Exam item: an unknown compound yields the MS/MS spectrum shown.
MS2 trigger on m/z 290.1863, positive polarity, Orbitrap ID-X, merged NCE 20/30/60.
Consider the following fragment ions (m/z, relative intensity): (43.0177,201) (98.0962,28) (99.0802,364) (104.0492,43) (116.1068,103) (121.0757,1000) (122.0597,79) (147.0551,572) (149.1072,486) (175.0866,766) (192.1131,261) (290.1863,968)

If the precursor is [M+H]+, then M = 290.1863 - 1.0073 = 289.1790 Da.
Of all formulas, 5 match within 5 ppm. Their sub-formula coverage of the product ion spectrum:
C16H23N3O2 0.0 ppm, 100%
C9H23N9S -2.4 ppm, 39%
C11H24ClN7 +2.9 ppm, 42%
C13H24FN3O3 -4.0 ppm, 18%
C11H23F4N3O +4.5 ppm, 3%
No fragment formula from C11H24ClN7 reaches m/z 99.0802, yet C16H23N3O2 explains it as C6H11O+.
Going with C16H23N3O2 here - most fragments fit it, 0.0 ppm off, RDBE 7.
Peak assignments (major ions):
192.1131 C10H14N3O+, loss of C6H10O
175.0866 C10H11N2O+, loss of C6H13NO
149.1072 C9H13N2+, loss of C7H11NO2
147.0551 C8H7N2O+, loss of C8H17NO
122.0597 C7H8NO+, loss of C9H16N2O
121.0757 C7H9N2+, loss of C9H15NO2
116.1068 C6H14NO+, loss of C10H10N2O
99.0802 C6H11O+, loss of C10H13N3O
43.0177 C2H3O+, loss of C14H21N3O
Fragment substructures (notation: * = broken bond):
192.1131 *NC(=O)Nc1ccc(C2CCC2)cn1
175.0866 *C(=O)Nc1ccc(C2CCC2)cn1
149.1072 *Nc1ccc(C2CCC2)cn1
116.1068 *NC1(C)CCOC1C
What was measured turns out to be CC1OCCC1(C)NC(=O)Nc1ccc(C2CCC2)cn1, i.e. C16H23N3O2.
Note: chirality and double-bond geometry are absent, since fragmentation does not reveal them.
